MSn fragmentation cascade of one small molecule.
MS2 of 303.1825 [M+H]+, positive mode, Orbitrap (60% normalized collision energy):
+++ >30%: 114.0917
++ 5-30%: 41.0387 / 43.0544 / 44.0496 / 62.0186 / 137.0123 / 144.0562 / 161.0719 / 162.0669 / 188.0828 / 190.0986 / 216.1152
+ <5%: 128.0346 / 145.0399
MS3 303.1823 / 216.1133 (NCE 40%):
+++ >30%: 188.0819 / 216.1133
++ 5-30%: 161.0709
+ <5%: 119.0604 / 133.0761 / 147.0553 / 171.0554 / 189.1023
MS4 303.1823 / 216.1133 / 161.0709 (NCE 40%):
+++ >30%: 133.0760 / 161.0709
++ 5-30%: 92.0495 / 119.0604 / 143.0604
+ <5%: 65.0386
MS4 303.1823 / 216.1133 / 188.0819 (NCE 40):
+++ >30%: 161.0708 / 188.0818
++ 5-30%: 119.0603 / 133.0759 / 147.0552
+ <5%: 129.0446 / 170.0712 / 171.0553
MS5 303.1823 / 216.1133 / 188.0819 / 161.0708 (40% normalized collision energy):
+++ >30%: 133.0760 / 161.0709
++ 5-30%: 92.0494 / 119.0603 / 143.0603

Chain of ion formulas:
C16H23N4O2+, minus C4H9NO gives C12H14N3O+, minus C3H5N gives C9H9N2O+
C16H23N4O2+, minus C4H9NO gives C12H14N3O+, minus C2H4 gives C10H10N3O+, minus CHN gives C9H9N2O+
Candidate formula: C16H22N4O2. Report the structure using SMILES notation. CCn1c(=O)c(NCCNC(=O)C(C)C)nc2ccccc21.
